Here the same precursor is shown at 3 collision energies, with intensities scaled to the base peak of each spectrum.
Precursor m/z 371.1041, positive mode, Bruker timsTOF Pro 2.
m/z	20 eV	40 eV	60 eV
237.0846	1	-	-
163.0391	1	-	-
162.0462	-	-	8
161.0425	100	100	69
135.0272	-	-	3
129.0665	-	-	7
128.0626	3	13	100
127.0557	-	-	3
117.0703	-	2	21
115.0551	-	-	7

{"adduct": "[M+H]+", "fragments": "161.0425 C10H9S+", "formula": "C17H17F3N2O2S", "smiles": "CC(NC(=O)C1CCC(C(F)(F)F)NC1=O)c1cc2ccccc2s1"}
